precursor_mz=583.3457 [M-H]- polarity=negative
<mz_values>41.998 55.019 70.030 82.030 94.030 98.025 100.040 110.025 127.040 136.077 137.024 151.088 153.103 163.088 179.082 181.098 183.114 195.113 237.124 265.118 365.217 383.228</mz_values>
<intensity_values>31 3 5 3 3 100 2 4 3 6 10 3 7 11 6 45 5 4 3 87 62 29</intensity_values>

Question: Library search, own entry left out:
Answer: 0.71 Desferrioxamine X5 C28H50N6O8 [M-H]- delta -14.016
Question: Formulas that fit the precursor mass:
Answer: C27H48N6O8 (-0.7 ppm), C28H57O8PS (+3.1 ppm), C23H47F3N10O2S (-4.5 ppm); 113 CHNOPSFCl formulas within 5 ppm
Question: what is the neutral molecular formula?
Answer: C27H48N6O8
Question: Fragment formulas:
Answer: 41.998 CNO-
Question: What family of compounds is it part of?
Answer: Phenylpropanoids and polyketides / Macrolactams
Question: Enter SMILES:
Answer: O=C1CCC(=O)NCCCCCN(O)C(=O)CCC(=O)NCCCCCN(O)C(=O)CCC(=O)NCCCCCN1
Question: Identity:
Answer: dehydroxynocardamine
Question: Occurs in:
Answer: Streptomyces lividans
Question: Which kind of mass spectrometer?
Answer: Orbitrap ID-X, MSn scans merged into one pseudo-MS2
Question: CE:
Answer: merged NCE 20/30/40/60
